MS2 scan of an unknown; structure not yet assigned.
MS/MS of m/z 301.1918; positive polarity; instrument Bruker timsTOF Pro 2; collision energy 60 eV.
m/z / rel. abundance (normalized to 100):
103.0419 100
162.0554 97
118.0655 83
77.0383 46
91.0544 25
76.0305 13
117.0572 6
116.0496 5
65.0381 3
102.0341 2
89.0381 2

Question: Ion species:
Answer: [M+H]+
Question: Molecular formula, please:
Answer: C18H24N2O2
Question: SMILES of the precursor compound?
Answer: c1cc(CN2CCC3(CCCC3)CC2)cc2oc(=O)n(C)c12
